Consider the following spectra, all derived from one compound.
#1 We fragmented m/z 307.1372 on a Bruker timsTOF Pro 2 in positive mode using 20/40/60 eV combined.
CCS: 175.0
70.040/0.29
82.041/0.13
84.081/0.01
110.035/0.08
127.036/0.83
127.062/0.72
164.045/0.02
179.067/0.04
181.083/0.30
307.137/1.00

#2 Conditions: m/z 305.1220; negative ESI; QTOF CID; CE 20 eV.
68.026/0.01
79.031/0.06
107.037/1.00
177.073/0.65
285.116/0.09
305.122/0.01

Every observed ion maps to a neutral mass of 306.1299 from 307.1372 as [M+H]+, 306.1293 from 305.1220 as [M-H]-.
Formula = C15H16F2N4O
Fragments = from the [M-H]- precursor, 285.116 C15H14FN4O-; 107.037 C4H3N4-
Smiles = O=C(Cn1ccnn1)NC1(c2ccc(F)cc2F)CCCC1
